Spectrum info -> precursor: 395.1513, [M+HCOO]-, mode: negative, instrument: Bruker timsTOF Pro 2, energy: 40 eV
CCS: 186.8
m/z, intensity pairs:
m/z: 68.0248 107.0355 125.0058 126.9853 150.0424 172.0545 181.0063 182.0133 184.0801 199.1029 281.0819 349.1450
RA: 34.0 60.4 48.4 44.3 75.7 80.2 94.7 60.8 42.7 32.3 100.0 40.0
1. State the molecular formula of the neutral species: C15H22N6O2S
2. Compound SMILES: CC(C)C(Sc1nnc(Cn2cncn2)o1)C(=O)NC1CCCC1
